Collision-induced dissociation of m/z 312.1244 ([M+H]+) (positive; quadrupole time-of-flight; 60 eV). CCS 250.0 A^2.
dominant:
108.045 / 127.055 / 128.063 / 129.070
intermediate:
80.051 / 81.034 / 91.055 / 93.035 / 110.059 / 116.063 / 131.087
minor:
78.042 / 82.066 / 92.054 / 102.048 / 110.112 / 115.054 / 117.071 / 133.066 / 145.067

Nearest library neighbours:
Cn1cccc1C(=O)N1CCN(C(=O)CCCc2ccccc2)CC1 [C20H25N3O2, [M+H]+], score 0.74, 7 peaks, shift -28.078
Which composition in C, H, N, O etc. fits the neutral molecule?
C18H17NO4
What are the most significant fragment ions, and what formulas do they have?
131.087 C10H11+, 129.070 C10H9+, 128.063 C10H8+, 127.055 C10H7+, 116.063 C9H8+, 108.045 C6H6NO+, 91.055 C7H7+, 81.034 C5H5O+
Are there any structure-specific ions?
91.055 = benzyl/tropylium
Structural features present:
carboxylic acid; amide; phenol; benzene ring
Structure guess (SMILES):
O=C(CC1(C(=O)O)Cc2ccccc2C1)Nc1ccc(O)cc1
